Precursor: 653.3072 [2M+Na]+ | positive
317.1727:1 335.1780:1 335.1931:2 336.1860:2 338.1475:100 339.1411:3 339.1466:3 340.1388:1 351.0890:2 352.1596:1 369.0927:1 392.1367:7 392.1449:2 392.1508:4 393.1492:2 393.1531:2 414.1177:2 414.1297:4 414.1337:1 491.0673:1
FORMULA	C17H21N3O3
FRAGMENTS	338.1475 C17H21N3NaO3+
RDBE	9
INSTRUMENT	Bruker timsTOF Pro 2
COLLISION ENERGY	20 eV
CCS	250.9
